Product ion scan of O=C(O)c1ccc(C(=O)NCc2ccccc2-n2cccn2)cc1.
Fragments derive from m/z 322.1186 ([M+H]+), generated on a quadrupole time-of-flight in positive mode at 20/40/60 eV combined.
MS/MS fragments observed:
103.0548 [7], 117.0578 [14] = C8H7N+, 121.0292 [4] = C7H5O2+, 128.0561 [3], 130.0656 [45], 149.0247 [10] = C8H5O3+, 156.0686 [4] = C10H8N2+, 157.0767 [100] = C10H9N2+, 322.1195 [16] = C18H16N3O3+
